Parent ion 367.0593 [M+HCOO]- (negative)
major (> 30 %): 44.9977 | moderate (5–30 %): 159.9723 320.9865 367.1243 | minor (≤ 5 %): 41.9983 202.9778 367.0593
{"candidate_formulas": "C14H17ClF2O2S (+1.6 ppm), C17H19ClS2 (-1.8 ppm), C12H13F3N2O3S (+3.7 ppm), C9H13Cl2FN8 (-4.1 ppm), C11H15ClF4O4 (+5.0 ppm); 46 CHNOPSFCl formulas within 5 ppm", "formula": "C12H13F3N2O3S", "smiles": "O=S(=O)(C1CC1)N1CC(Oc2ccnc(C(F)(F)F)c2)C1", "instrument": "Orbitrap ID-X, MSn scans merged into one pseudo-MS2", "collision_energy": "NCE 15/20/40/60 merged"}
